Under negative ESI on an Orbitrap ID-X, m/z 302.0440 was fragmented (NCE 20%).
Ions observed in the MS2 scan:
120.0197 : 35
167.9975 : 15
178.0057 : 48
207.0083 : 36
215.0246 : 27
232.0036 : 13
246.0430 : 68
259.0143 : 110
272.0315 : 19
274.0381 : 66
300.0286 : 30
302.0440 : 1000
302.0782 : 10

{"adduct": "[M-H]-", "formula": "C13H10ClN5O2", "smiles": "n1(C)nnc2c(=O)n(CC(=O)c3ccc(Cl)cc3)cnc21"}
